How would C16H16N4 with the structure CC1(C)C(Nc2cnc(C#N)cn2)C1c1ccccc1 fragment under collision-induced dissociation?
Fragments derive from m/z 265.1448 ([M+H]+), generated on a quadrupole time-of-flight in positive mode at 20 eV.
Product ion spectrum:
**MODERATE (5–30 %)** 265.1458 [C16H17N4+] 223.0987 [C13H11N4+] 117.0704 [C9H9+] 147.0673 [C7H7N4+] 121.0515 [C5H5N4+]
**INTENSE (> 30 %)** 133.0516 [C6H5N4+] 145.1019 [C11H13+] 91.0547 [C7H7+]
CCS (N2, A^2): 169.1
